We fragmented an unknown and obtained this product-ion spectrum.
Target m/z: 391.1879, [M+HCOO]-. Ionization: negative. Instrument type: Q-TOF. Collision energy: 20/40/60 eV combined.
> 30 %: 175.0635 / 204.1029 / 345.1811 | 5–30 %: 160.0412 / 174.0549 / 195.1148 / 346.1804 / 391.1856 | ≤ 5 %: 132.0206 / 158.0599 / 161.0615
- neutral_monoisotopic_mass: 346.1893
- Write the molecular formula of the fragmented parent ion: C20H27N2O6-
- Annotate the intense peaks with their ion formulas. 345.1811 C19H25N2O4-, 204.1029 C12H14NO2-, 174.0549 C10H8NO2-, 132.0206 C8H4O2-
- formula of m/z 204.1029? C12H14NO2-
- Losses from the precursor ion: CH2O2 (formic acid from the adduct) to 345.1811
- Proposed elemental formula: C19H26N2O4
- From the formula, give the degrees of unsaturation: 8
- Which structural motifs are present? urea, benzene ring, furan
- Translate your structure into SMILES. CCOc1cccc2cc(C(C)NC(=O)NC3CCOC(C)C3)oc12
